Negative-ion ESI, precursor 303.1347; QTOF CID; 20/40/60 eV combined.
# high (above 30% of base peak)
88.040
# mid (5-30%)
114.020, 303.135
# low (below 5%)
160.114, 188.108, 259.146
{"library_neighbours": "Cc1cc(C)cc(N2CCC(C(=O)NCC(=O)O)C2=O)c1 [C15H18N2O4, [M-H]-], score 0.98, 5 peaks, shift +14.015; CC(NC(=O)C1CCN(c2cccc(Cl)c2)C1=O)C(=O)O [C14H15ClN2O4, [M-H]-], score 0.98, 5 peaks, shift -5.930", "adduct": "[M-H]-", "candidate_formulas": "C16H20N2O4 (-1.1 ppm), C17H21FN2S (+3.4 ppm), C11H23F3N2O2S (-4.1 ppm), C7H19F3N8S (+4.7 ppm), C14H25FN2S2 (-7.7 ppm); 31 CHNOPSFCl formulas within 10 ppm", "formula": "C16H20N2O4", "fragments": "114.020 C4H4NO3-, 88.040 C3H6NO2-", "groups": "carboxylic acid; amide; lactam; benzene ring", "smiles": "Cc1ccc(N2CCC(C(=O)NC(C)C(=O)O)C2=O)cc1C", "name": "(2S)-2-{[1-(3,4-dimethylphenyl)-2-oxopyrrolidin-3-yl]formamido}propanoic acid"}
